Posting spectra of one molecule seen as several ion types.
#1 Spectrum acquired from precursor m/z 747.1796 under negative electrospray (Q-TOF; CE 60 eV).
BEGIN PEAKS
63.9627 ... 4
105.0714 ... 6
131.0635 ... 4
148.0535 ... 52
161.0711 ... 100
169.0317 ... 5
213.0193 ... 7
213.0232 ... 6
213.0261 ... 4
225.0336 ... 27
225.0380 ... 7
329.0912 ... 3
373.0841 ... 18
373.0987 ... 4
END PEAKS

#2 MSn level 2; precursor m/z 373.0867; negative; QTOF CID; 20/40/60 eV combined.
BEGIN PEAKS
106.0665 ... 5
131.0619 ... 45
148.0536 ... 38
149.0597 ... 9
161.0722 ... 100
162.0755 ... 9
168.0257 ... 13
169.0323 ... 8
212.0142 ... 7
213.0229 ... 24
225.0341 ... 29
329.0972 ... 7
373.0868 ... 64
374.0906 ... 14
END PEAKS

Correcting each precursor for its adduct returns 374.0934 from 747.1796 as [2M-H]-; 374.0940 from 373.0867 as [M-H]-.
Question: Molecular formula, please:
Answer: C18H18N2O5S
Question: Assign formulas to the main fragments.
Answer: from the [M-H]- precursor, 225.0341 C9H9N2O3S-; 213.0229 C9H9O4S-; 161.0722 C9H9N2O-; 148.0536 C9H8O2-; 131.0619 C8H7N2-
Question: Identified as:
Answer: 3,4-dimethyl-5-[(4-methyl-3-oxo-1,2,3,4-tetrahydroquinoxalin-1-yl)sulfonyl]benzoic acid
Question: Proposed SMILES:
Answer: Cc1cc(C(=O)O)cc(S(=O)(=O)N2CC(=O)N(C)c3ccccc32)c1C
